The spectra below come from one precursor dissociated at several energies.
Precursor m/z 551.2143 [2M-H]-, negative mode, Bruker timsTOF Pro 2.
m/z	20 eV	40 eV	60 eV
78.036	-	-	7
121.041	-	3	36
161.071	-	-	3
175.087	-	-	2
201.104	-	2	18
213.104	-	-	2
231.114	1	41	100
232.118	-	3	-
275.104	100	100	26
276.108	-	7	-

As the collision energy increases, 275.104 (C14H15N2O4-) gives way to 231.114 (C13H15N2O2-) as the dominant ion.
Question: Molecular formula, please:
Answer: C14H16N2O4
Question: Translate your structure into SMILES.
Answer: O=C(c1cccnc1)N1CC2COCCC2(C(=O)O)C1
